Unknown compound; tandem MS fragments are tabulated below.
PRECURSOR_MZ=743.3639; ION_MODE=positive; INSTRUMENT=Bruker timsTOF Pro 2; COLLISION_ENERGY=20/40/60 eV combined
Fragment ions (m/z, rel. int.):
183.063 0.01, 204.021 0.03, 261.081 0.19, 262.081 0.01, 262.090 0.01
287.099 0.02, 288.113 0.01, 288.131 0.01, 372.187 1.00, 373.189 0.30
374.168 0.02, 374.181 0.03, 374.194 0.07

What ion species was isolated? [2M+H]+
Formula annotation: C19H25N5OS
Translate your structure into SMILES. O=C(c1csc(Nc2ccccn2)n1)N1CCCN(CC2CCC2)CC1
